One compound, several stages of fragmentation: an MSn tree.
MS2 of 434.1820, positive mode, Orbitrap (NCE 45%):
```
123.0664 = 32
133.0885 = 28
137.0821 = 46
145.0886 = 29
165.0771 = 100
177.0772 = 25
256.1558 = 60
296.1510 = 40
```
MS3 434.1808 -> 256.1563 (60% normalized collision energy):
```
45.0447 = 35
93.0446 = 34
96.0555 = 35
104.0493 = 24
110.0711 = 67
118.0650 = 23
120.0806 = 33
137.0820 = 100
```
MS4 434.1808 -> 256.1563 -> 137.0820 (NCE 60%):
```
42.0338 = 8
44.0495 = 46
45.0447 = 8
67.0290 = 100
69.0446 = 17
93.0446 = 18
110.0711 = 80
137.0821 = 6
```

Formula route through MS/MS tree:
C23H24N5O4+ -(C9H6O4)-> C14H18N5+ -(C8H9N)-> C6H9N4+
- Which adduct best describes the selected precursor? [M+H]+
- What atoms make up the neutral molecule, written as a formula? C23H23N5O4
- 2D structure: O=C(COc1ccc2c(c1)OCO2)Nc1cc(N2CCN(c3ccccc3)CC2)ncn1
